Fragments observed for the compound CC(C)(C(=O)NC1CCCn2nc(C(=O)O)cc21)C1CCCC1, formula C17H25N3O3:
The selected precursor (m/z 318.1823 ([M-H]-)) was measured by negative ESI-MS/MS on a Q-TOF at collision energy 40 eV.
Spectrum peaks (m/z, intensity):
{92.051; 2 <C6H6N-> | 117.045; 14 <C7H5N2-> | 119.061; 15 <C7H7N2-> | 135.043; 5 | 154.123; 100 <C9H16NO-> | 205.133; 2 | 206.158; 6 | 218.141; 3 <C13H18N2O-> | 233.152; 10 | 247.181; 3 | 274.191; 6 <C16H24N3O->}
CCS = 179.0
